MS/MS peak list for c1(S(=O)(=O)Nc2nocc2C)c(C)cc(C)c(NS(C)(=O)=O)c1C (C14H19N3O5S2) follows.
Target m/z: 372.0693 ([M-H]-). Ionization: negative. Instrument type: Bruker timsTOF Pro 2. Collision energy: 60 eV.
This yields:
196.044|0.04 = C9H10NO2S-
150.038|0.03 = C8H8NS-
148.077|0.06
133.090|0.19 = C9H11N-
132.082|1.00 = C9H10N-
130.066|0.11 = C9H8N-
78.986|0.38 = CH3O2S-
63.963|0.05 = O2S-
